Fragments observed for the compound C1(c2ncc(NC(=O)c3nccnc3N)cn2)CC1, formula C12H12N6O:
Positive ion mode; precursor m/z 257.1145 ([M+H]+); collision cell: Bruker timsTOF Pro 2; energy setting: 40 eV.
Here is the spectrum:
msms = {79.0298: (3, "C4H3N2+"), 94.0409: (8, "C4H4N3+"), 96.0565: (11, "C4H6N3+"), 106.0409: (3, "C5H4N3+"), 107.0610: (4, "C6H7N2+"), 108.0565: (10, "C5H6N3+"), 109.0768: 4, 122.0356: (2, "C5H4N3O+"), 134.0359: (25, "C6H4N3O+"), 136.0876: (26, "C7H10N3+"), 162.0670: (100, "C8H8N3O+"), 173.0462: 3}
